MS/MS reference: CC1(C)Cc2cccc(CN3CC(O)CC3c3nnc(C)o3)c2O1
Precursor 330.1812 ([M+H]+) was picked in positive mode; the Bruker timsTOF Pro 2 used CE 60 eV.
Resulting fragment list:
161.097:496 146.073:38 143.086:39 133.102:58 133.065:66 128.063:51 119.049:999 117.069:25 105.071:185 91.055:643 77.039:23
